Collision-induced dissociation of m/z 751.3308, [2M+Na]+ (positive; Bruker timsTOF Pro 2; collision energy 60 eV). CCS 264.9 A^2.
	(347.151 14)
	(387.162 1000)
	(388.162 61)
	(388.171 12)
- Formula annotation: C18H22F2N4O2
